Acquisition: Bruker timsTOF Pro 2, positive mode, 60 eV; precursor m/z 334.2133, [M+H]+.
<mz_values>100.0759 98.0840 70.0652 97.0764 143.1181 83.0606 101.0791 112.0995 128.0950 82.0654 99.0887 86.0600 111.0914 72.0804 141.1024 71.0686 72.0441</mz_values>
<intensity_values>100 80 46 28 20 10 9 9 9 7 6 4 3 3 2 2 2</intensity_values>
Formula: C18H27N3O3
Fragments: 100.0759 C5H10NO+; 98.0840 C5H10N2+; 70.0652 C4H8N+
Smiles: COc1ccc2c(c1)CCCN2C(=O)CN1CCN(CCO)CC1
